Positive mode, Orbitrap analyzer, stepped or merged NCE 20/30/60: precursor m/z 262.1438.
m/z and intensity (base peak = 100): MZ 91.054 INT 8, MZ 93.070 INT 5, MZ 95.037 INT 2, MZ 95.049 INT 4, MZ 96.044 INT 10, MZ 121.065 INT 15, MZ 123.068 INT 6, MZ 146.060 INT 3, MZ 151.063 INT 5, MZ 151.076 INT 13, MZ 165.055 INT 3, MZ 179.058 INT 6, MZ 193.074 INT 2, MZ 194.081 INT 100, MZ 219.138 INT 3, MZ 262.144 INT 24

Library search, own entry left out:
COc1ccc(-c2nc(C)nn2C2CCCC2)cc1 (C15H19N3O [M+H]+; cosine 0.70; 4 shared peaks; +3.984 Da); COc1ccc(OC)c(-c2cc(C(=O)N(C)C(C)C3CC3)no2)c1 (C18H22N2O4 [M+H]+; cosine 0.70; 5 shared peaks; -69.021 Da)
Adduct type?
[M+H]+
Possible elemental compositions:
C15H19NO3 (+0.1 ppm), C8H19N7OS (-2.5 ppm), C10H20ClN5O (+3.4 ppm), C9H20N5O2P (+4.1 ppm), C12H20FNO4 (-4.3 ppm); 6 CHNOPSFCl formulas within 5 ppm
Molecular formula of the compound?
C15H19NO3
Determine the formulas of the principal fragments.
194.081 C10H12NO3+; 179.058 C9H9NO3+; 151.076 C9H11O2+; 121.065 C8H9O+; 91.054 C7H7+
Neutral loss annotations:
C5H8 (isoprene (C5H8)) to 194.081
Likely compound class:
Organoheterocyclic compounds > Isoindoles and derivatives > Isoindolines
Record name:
Zinnimidine
Compound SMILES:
O(CC=C(C)C)c1cc2c(c(OC)c1C)CNC2=O
Which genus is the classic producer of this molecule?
Alternaria
